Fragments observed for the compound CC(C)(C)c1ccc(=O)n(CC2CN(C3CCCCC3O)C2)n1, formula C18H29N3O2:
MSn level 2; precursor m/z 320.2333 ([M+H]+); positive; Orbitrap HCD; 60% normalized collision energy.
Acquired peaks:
320.2335[184]
222.1602[552]
207.1356[60]
165.1023[142]
153.1022[109]
128.1069[247]
110.0963[425]
81.0697[999]
79.0540[93]
57.0698[67]
44.0494[76]
42.0338[104]
